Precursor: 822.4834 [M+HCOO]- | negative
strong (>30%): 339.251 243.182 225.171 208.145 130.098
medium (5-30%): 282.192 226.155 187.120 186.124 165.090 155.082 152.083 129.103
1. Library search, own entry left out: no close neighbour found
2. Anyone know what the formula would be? C36H63N11O8
3. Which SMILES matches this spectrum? CCC(C)C(NC(=O)C(CC(C)C)NC(=O)c1ccco1)C(=O)NCC(=O)NC(CCCN=C(N)N)C(=O)NC(CC(C)C)C(=O)NC(CCCN)C(N)=O
4. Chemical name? 2-furoyl-LIGRLO-amide
5. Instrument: Orbitrap ID-X
6. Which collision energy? NCE 60%
